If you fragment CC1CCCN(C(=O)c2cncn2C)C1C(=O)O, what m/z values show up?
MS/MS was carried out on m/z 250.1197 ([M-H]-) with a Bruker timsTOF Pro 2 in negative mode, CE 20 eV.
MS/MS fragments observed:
strong (>30%): 206.130 [C11H16N3O-] 250.120 [C12H16N3O3-] 124.076 [C7H10NO-]
medium (5-30%): 81.045 [C4H5N2-]
weak (<5%): 122.061 [C7H8NO-]
